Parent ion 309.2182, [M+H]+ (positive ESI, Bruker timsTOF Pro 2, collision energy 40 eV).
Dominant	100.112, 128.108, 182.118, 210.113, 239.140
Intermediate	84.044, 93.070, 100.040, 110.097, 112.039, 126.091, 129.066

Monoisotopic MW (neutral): 308.2100
Write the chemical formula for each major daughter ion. 210.113 C11H16NO3+, 128.108 C7H14NO+, 100.112 C6H14N+
m/z 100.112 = C6H14N+
Which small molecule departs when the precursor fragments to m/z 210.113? C6H13N
What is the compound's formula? C17H28N2O3
Please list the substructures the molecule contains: amide, lactam, alcohol, piperidine, pyrrolidine
Connectivity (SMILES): CCC(CC)N1CC(C(=O)N2C3CCC2CC(O)C3)CC1=O
Which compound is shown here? 4-{3-hydroxy-8-azabicyclo[3.2.1]octane-8-carbonyl}-1-(pentan-3-yl)pyrrolidin-2-one
